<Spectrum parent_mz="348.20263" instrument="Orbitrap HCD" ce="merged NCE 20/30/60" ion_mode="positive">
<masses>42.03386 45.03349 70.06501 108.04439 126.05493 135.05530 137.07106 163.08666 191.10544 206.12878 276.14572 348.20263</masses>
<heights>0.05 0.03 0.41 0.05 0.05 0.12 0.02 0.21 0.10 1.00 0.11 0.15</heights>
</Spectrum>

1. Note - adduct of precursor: [M+H]+
2. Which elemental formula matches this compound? C17H25N5O3
3. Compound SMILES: CCOC(C)c1noc(CN2CCN(c3cncc(OC)c3)CC2)n1
